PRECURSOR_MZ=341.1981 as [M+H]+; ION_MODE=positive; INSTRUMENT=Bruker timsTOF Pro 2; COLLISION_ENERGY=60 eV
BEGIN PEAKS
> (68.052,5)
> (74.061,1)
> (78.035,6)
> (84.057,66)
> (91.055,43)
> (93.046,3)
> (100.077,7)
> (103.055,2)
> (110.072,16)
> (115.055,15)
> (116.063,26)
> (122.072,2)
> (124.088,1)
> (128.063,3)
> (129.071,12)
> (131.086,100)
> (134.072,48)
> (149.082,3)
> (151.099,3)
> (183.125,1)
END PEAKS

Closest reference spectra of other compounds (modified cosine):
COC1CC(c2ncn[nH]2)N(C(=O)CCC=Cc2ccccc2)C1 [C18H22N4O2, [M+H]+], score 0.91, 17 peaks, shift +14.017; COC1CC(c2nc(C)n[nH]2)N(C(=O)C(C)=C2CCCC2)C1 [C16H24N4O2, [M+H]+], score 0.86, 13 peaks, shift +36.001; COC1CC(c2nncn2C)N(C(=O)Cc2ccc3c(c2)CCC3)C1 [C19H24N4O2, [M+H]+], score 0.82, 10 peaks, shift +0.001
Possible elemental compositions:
C19H24N4O2 (+2.6 ppm), C18H28O6 (+6.6 ppm), C17H34Cl2O2 (-8.1 ppm); 37 CHNOPSFCl formulas within 10 ppm
Q: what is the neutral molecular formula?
C19H24N4O2
Annotate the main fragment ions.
134.072 C7H8N3+, 131.086 C10H11+, 129.071 C10H9+, 116.063 C9H8+, 115.055 C9H7+, 110.072 C5H8N3+, 91.055 C7H7+, 84.057 C3H6N3+
What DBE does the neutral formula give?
10
Structure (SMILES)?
COC1CC(c2nc(C)n[nH]2)N(C(=O)Cc2ccc3c(c2)CCC3)C1
